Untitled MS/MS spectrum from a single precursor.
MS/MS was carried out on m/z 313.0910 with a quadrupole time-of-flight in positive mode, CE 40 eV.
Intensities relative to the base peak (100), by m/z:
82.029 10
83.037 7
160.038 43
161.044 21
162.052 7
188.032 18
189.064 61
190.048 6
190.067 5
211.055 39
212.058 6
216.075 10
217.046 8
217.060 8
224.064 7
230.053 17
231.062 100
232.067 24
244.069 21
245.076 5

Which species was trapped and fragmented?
[M+H]+
For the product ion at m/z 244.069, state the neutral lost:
C3H3NO
Which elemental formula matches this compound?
C13H11F3N4O2
From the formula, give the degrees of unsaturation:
9
Which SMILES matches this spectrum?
Cc1cc(C(F)(F)F)c2c(=O)n(Cc3ccon3)n(C)c2n1
Name:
1,6-dimethyl-2-[(1,2-oxazol-3-yl)methyl]-4-(trifluoromethyl)-1H,2H,3H-pyrazolo[3,4-b]pyridin-3-one
